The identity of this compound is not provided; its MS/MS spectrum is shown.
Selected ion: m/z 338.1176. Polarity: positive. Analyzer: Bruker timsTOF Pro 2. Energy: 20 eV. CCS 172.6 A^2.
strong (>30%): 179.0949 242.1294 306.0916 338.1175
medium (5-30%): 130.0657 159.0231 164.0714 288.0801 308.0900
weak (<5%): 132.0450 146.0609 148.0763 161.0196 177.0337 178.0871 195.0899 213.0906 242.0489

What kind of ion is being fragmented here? [M+H]+. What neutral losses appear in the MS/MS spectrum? CH4O (methanol) to 306.0916. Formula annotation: C15H19N3O4S. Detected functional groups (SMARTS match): ester, methoxy, aniline nitrogen, sulfonamide, benzene ring, imidazole. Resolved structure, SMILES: CCN(c1ccccc1C(=O)OC)S(=O)(=O)c1cn(C)c(C)n1.
